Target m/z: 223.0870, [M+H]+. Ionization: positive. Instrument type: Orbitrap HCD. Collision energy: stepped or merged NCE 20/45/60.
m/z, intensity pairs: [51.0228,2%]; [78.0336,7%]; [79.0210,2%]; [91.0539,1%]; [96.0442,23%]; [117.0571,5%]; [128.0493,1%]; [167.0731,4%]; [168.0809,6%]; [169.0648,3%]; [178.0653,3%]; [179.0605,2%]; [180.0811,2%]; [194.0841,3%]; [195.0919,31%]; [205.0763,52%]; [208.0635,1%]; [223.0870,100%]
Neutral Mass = 222.0793
Precursor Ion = C14H11N2O+
Fragments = 205.0763 C14H9N2+, 195.0919 C13H11N2+, 78.0336 C5H4N+
Neutral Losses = H2O (water) to 205.0763, CO (carbon monoxide) to 195.0919
Formula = C14H10N2O
Rdbe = 11
Class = Indolines
Groups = lactam; benzene ring; pyridine
Smiles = O=C1Nc2ccccc2C1=Cc1ccccn1
